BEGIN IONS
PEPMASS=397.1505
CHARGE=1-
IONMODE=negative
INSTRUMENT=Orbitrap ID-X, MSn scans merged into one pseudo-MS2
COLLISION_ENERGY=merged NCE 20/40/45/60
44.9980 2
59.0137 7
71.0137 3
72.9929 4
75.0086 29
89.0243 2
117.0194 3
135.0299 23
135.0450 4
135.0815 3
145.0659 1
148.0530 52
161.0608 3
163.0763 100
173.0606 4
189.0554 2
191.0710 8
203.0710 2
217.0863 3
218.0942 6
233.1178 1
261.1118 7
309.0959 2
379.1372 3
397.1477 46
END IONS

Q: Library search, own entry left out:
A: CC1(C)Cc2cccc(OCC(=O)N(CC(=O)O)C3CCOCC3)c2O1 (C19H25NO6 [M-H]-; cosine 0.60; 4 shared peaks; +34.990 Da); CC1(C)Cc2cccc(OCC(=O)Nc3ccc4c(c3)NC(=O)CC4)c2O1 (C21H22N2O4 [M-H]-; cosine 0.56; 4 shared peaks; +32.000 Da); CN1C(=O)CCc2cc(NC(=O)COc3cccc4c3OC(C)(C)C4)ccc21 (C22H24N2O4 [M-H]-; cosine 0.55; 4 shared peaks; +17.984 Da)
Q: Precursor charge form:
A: [M-H]-
Q: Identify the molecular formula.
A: C19H26O9
Q: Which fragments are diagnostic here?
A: 59.0137 = acetate or sugar cross-ring ion
Q: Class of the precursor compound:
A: Prenol lipids / Sesquiterpenoids
Q: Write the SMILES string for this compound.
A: C=C(COC(=O)C(O)C(O)CO)C12OC1C1(C)C(=CC2=O)C(O)C(O)CC1C
